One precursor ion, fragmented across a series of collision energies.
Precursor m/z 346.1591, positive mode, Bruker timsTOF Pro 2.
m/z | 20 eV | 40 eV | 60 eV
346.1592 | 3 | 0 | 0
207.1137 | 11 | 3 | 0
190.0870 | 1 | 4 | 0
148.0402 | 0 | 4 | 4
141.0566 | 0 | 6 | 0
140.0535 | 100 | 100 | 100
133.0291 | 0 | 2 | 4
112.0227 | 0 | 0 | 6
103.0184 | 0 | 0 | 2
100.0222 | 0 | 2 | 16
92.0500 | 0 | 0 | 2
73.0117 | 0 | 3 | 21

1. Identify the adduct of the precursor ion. [M+H]+
2. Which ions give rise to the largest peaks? 207.1137 C11H15N2O2+, 140.0535 C7H10NS+, 100.0222 C4H6NS+
3. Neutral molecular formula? C18H23N3O2S
4. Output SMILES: CCN(C)C(=O)c1cccc(C(=O)NC(C)(C)c2ncc(C)s2)c1
